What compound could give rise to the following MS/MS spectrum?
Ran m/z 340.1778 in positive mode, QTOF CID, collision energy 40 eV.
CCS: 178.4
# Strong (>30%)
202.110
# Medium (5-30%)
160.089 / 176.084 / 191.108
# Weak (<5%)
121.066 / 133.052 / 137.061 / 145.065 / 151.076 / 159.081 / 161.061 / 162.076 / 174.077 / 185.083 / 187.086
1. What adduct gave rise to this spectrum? [M+H]+
2. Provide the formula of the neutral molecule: C18H21N5O2
3. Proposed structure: COc1ccc(C2CCCN2c2ncnc3c2cnn3C)c(OC)c1
